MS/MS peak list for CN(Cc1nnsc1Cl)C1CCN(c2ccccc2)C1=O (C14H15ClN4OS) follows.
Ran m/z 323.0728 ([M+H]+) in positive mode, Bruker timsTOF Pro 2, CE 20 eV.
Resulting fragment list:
106.0656	26	C7H8N+
140.0533	31
187.1235	61	C12H15N2+
189.1028	100	C11H13N2O+
190.0206	30	C6H9ClN3S+
203.1184	65	C12H15N2O+
259.0903	54
323.0735	31	C14H16ClN4OS+
CCS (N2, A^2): 171.1
